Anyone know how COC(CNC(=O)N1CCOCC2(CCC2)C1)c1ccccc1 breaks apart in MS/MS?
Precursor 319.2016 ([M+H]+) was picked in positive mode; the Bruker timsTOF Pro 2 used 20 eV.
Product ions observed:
- Big peaks: 287.176
- Mid-size peaks: 142.124; 81.070; 168.103; 319.202
- Small peaks: 88.040
CCS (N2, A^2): 175.8
